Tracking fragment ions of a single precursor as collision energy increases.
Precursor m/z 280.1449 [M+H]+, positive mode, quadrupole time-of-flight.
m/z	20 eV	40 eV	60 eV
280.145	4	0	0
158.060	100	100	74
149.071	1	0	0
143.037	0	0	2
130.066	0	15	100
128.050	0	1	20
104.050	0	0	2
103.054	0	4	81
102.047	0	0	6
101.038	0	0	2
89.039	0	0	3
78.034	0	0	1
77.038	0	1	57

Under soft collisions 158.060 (C10H8NO+) leads; under hard collisions 130.066 (C9H8N+) leads.
Fragments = 158.060 C10H8NO+; 130.066 C9H8N+; 128.050 C9H6N+; 77.038 C6H5+
Formula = C17H17N3O
Smiles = CC(NC(=O)c1cn(C)c2ccccc12)c1ccccn1
